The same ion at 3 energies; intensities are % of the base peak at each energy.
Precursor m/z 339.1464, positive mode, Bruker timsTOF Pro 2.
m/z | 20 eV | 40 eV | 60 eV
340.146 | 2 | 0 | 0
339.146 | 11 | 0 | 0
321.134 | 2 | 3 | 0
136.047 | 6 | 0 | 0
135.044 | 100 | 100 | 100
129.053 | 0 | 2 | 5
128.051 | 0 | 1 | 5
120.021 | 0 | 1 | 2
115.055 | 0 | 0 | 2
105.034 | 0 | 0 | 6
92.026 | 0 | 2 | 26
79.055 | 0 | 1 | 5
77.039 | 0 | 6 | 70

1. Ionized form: [M+H]+
2. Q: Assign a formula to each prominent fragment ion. 135.044 C8H7O2+; 92.026 C4H2N3+; 77.039 C6H5+
3. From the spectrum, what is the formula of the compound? C18H18N4O3
4. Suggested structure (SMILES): COc1ccccc1C(=O)Nc1cccc(OCCn2cncn2)c1
